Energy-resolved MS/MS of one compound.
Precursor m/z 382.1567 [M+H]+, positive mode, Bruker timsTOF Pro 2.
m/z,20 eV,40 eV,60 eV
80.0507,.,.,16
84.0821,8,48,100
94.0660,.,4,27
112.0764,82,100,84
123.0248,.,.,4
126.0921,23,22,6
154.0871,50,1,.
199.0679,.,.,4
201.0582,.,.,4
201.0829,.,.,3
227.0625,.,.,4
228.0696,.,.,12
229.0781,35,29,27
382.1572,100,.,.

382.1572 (C21H21FN3O3+) rules the low-energy spectrum, and 84.0821 (C5H10N+) rules the high-energy one.
Q: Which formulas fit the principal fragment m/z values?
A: 229.0781 C13H10FN2O+, 228.0696 C13H9FN2O+, 126.0921 C7H12NO+, 112.0764 C6H10NO+, 84.0821 C5H10N+
Q: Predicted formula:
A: C21H20FN3O3
Q: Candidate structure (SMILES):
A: CC(=O)N1CCC(C(=O)Nc2ccc3nc(-c4ccc(F)cc4)oc3c2)CC1
